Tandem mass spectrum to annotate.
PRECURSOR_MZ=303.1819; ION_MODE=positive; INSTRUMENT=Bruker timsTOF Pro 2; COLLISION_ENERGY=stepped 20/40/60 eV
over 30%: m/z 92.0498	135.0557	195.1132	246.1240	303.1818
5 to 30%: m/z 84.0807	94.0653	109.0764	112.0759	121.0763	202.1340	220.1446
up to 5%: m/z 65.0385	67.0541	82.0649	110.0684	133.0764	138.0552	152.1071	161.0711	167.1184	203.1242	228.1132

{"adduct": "[M+H]+", "neutral_mass": "302.1743", "fragments": "246.1240 C13H16N3O2+, 195.1132 C10H15N2O2+, 135.0557 C7H7N2O+, 121.0763 C7H9N2+, 112.0759 C6H10NO+, 109.0764 C6H9N2+, 92.0498 C6H6N+, 84.0807 C5H10N+", "formula": "C16H22N4O2", "smiles": "N(C(=O)N1CCCC(C(=O)Nc2ccc(C)cn2)C1)C1CC1"}
